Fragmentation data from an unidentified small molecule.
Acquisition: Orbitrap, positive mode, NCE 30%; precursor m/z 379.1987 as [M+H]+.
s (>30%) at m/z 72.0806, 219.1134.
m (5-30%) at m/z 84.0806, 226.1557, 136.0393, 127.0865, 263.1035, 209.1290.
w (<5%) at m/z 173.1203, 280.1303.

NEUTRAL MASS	378.1903
FORMULA	C18H26N4O5
RDBE	8
SMILES	NC(CCCCNC(=O)OCc1ccc([N+](=O)[O-])cc1)C(=O)N1CCCC1
